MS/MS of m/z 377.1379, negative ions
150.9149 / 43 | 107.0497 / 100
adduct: [M+Cl]-
formula: C18H22N4O3
fragments: 107.0497 C7H7O-
smiles: Cc1ccccc1OCc1nc(C#N)c(NCCN2CCOCC2)o1
instrument: Orbitrap ID-X
collision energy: NCE 60%
